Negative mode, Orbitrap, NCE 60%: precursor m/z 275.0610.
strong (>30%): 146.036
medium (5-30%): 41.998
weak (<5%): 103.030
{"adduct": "[M-H]-", "candidate_formulas": "C12H12N4O2S (+0.7 ppm), C12H9F5N2 (-1.1 ppm), C8H17FO7S (+1.4 ppm), C9H13FN4O3S (-3.5 ppm), C9H10F2N4O4 (+4.6 ppm); 21 CHNOPSFCl formulas within 5 ppm", "formula": "C12H12N4O2S", "fragments": "103.030 C6H3N2-; 41.998 CNO-", "diagnostic_ions": "41.998 = cyanate", "smiles": "n1nc(NC(=O)c2cccnc2)sc1C1CCOC1"}
